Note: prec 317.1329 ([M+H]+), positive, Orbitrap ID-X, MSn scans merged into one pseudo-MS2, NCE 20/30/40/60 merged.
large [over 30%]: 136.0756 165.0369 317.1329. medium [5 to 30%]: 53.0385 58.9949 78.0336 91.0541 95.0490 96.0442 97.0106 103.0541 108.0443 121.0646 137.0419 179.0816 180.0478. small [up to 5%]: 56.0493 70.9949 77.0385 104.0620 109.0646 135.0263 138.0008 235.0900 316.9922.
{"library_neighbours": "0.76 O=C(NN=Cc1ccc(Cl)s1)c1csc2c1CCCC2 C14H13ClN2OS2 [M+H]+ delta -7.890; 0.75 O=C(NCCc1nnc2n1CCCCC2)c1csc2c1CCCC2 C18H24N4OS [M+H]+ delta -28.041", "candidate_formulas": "C12H23F3N2S2 (+0.5 ppm), C8H22FN6O2PS (+3.0 ppm), C17H20N2O2S (+3.4 ppm); 25 CHNOPSFCl formulas within 5 ppm", "formula": "C17H20N2O2S", "groups": "amide, furan, thiophene", "smiles": "CCC(=NNC(=O)c1csc2c1CCCC2)c1ccc(C)o1"}
